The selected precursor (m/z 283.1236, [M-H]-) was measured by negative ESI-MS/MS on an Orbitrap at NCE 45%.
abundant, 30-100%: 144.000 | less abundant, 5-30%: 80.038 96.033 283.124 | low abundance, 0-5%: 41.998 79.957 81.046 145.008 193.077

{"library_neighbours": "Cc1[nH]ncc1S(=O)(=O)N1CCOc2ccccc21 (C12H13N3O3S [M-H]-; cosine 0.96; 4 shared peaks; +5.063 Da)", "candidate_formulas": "C10H14F2N8 (-0.3 ppm), C12H20N4O2S (+0.6 ppm), C12H17F5N2 (-1.1 ppm), C9H21FN4O3S (-3.4 ppm); 12 CHNOPSFCl formulas within 5 ppm", "formula": "C12H20N4O2S", "fragments": "144.000 C4H4N2O2S-; 80.038 C4H4N2-", "smiles": "Cc1[nH]ncc1S(=O)(=O)N1CC2CCCC(N)C2C1"}
